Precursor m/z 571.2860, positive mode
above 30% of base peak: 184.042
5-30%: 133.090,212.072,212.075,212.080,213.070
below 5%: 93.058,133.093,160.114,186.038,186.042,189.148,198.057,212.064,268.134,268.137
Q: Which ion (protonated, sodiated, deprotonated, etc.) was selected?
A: [2M+H]+
Q: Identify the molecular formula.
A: C14H23NO3S
Q: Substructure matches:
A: sulfone, alcohol, aniline nitrogen, benzene ring
Q: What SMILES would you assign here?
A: CC(CC)C(C)(O)CNc1ccc(S(C)(=O)=O)cc1
Q: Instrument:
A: Bruker timsTOF Pro 2
Q: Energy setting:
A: 60 eV
Q: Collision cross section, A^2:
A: 241.2
